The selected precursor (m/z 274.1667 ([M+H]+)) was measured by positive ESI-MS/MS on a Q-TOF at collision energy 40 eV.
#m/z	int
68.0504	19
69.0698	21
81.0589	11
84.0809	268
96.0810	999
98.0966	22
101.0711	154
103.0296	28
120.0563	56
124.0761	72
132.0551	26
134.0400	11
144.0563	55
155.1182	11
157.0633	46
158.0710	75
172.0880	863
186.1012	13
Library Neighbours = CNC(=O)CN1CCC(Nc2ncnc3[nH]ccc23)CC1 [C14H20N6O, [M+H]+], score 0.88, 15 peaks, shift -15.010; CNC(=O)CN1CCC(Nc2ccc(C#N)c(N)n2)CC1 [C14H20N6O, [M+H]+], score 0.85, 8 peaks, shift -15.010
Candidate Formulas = C14H19N5O (+1.7 ppm), C12H24N3O2P (-4.4 ppm), C13H23NO5 (+6.6 ppm), C8H21F2N5O3 (-6.7 ppm); 9 CHNOPSFCl formulas within 10 ppm
Formula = C14H19N5O
Fragments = 172.0880 C10H10N3+; 158.0710 C9H8N3+; 144.0563 C8H6N3+; 124.0761 C7H10NO+; 120.0563 C6H6N3+; 101.0711 C4H9N2O+; 96.0810 C6H10N+; 84.0809 C5H10N+
Diagnostic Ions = 84.0809 = tetrahydropyridinium (piperidine type)
Rdbe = 8
Smiles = CNC(=O)CN1CCC(Nc2ccc(C#N)cn2)CC1
